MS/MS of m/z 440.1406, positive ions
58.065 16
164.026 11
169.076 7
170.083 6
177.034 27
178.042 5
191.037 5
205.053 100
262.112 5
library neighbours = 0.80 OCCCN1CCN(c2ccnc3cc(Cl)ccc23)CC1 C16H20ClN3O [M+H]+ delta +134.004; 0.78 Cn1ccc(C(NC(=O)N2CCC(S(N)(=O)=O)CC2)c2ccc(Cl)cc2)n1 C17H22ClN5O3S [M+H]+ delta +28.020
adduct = [M+H]+
neutral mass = 439.1331
formula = C23H23Cl2N5
rdbe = 14
smiles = c1cnc2cc(Cl)ccc2c1NCCN(C)CCNc1ccnc2cc(Cl)ccc12
instrument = Orbitrap ID-X
collision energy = NCE 60%
